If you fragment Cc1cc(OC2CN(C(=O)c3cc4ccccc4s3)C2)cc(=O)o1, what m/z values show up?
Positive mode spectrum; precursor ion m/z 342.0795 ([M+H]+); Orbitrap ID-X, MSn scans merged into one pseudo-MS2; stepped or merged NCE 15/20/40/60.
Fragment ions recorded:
| peak_mz | INTENSITY |
| :-: | :-: |
| 63.0228 | 4 |
| 89.0385 | 99 |
| 133.0105 | 42 |
| 151.0211 | 4 |
| 160.0215 | 3 |
| 161.0054 | 100 |
| 216.0477 | 23 |
| 342.0787 | 8 |
